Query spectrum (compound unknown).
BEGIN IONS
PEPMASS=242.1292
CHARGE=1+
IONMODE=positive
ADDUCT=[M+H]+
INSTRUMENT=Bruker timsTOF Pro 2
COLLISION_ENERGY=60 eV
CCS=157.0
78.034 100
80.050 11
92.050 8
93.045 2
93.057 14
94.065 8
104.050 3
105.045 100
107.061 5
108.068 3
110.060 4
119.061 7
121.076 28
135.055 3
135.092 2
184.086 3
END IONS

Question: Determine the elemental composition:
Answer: C14H15N3O
Question: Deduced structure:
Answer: CCN(C(=O)c1cccnc1)c1cccnc1C
